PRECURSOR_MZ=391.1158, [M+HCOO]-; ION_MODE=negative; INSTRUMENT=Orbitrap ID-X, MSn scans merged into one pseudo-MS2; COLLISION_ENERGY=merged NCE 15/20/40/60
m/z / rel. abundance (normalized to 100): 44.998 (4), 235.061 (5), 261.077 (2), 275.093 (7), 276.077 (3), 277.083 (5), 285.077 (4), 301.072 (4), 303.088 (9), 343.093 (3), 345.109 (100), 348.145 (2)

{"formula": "C18H14N6O2", "smiles": "c1ccc(-c2nc3c(N)nc(N)nc3nc2-c2cccc(O)c2)cc1O"}
